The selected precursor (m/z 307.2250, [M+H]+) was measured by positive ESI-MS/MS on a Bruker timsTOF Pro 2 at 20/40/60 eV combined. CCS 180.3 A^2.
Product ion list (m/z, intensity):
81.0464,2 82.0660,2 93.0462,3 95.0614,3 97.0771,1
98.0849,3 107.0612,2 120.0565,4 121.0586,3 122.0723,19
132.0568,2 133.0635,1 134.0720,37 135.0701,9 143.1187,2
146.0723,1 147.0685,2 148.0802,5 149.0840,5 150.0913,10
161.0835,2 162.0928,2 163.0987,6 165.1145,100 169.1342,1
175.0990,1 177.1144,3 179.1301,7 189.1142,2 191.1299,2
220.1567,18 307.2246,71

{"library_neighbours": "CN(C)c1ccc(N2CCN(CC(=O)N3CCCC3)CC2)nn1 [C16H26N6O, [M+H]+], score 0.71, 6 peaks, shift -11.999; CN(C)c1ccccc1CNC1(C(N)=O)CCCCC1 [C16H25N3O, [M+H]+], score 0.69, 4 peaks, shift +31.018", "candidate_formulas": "C15H26N6O (+3.0 ppm), C14H31ClN4O (-3.0 ppm), C17H32F2S (-5.1 ppm); 13 CHNOPSFCl formulas within 10 ppm", "formula": "C15H26N6O", "fragments": "165.1145 C8H13N4+; 134.0720 C7H8N3+; 122.0723 C6H8N3+", "groups": "amide, tertiary amine, piperazine", "smiles": "CC(C)NC(=O)CN1CCN(c2nccnc2N(C)C)CC1"}
